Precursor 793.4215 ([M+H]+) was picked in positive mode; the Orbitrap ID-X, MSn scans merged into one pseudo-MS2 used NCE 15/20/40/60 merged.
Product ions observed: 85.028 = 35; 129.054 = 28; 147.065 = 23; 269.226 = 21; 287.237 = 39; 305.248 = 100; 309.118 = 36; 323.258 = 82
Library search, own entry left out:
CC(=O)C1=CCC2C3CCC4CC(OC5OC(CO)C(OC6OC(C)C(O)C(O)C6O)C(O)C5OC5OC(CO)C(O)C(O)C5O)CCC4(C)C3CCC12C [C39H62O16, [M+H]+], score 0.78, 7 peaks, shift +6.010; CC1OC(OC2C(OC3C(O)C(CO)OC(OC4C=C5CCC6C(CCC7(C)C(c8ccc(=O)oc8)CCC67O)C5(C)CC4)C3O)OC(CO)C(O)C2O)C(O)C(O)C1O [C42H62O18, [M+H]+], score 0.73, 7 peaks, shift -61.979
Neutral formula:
C38H64O17
Annotate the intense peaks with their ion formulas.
323.258 C20H35O3+, 305.248 C20H33O2+, 287.237 C20H31O+
Functional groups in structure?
alcohol, glycoside
Give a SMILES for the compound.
CC1OC(OC2C(CO)OC(OC3CCC4(C)C5CCC(C)(C(CO)OC6OC(CO)C(O)C(O)C6O)CC5=CCC4C3(C)C)C(O)C2O)C(O)C(O)C1O
